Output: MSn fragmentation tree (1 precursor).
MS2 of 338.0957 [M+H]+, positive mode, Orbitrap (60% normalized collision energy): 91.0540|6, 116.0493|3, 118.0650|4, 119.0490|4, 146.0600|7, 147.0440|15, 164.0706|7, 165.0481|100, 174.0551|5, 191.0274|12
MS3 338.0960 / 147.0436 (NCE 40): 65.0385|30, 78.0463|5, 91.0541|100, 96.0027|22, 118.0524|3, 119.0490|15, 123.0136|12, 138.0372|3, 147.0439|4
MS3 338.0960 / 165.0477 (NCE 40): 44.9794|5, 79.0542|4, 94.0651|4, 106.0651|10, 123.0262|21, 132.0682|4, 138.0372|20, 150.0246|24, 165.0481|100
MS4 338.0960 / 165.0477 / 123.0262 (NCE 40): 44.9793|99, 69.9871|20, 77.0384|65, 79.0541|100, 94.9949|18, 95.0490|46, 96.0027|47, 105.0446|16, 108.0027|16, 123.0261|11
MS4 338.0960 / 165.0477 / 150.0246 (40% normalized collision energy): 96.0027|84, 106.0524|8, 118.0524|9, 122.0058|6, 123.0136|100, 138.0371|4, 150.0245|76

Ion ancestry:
C18H16N3O2S+, minus C10H7NO2 gives C8H9N2S+, minus CH2N2 gives C7H7S+
C18H16N3O2S+, minus C10H7NO2 gives C8H9N2S+, minus CH3 gives C7H6N2S+
{"formula": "C18H15N3O2S", "smiles": "Cc1ccc2nc(NC(=O)Cc3noc4ccc(C)cc34)sc2c1"}
